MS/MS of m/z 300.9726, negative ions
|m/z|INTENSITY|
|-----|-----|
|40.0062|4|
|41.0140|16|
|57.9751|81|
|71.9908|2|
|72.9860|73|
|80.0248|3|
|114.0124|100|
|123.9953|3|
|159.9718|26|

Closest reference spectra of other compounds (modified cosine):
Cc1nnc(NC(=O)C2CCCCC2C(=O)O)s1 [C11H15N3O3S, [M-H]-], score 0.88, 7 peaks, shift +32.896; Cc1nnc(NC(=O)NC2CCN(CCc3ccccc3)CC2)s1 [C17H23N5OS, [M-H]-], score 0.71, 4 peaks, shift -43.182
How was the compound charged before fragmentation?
[M-H]-
Elemental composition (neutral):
C10H8Cl2N4OS
Q: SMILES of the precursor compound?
Cc1nnc(NC(=O)Nc2ccc(Cl)c(Cl)c2)s1
Which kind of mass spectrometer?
Orbitrap ID-X
Collision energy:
60% (normalized)
